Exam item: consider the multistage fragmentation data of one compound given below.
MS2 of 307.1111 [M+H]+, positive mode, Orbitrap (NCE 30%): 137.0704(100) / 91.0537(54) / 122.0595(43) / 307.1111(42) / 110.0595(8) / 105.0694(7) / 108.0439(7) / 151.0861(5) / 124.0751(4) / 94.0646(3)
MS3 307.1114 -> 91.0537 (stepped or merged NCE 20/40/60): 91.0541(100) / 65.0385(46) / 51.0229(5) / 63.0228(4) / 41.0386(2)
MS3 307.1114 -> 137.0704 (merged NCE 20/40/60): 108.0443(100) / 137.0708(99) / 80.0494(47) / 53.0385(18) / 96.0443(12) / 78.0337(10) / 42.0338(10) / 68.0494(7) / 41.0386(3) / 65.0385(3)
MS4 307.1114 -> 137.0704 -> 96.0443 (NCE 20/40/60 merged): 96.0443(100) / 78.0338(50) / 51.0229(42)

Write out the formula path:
C15H19N2O3S+ -(C8H12N2O3S)-> C7H7+
C15H19N2O3S+ -(C8H10O2S)-> C7H9N2O+ -(C2H3N)-> C5H6NO+
FORMULA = C15H18N2O3S
SMILES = COc1ncccc1CN(C)S(=O)(=O)Cc1ccccc1
NAME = N-[(2-METHOXYPYRIDIN-3-YL)METHYL]-N-METHYL-1-PHENYLMETHANESULFONAMIDE
